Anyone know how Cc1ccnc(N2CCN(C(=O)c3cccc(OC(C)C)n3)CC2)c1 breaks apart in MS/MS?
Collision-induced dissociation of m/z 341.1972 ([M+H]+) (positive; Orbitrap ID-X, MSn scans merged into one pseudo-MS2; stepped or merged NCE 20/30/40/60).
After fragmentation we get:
| m/z | rel. int. |
|---|---|
| 135.092 | 999 |
| 299.150 | 882 |
| 121.040 | 757 |
| 65.039 | 717 |
| 213.066 | 698 |
| 165.066 | 689 |
| 110.060 | 546 |
| 112.039 | 527 |
| 171.055 | 499 |
| 185.071 | 422 |
| 341.197 | 258 |
| 92.049 | 246 |
| 140.034 | 235 |
| 94.029 | 222 |
| 76.018 | 199 |
| 45.034 | 144 |
